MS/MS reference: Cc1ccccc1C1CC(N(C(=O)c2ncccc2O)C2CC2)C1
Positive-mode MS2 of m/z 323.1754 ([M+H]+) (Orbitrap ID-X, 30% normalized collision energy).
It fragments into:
high [> 30 %]: 145.1010. mid [5–30 %]: 58.0650; 105.0697; 117.0697; 130.0776; 202.1589. low [≤ 5 %]: 91.0540; 143.0854; 179.0815.
